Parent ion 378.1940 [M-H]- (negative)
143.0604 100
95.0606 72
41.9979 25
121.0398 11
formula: C21H25N5O2
fragments: 41.9979 CNO-
smiles: Cc1cc(CC(=O)NC2CC(Cn3ccnc3-c3ccccc3)CC2O)n[nH]1
instrument: Orbitrap ID-X
collision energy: NCE 60%
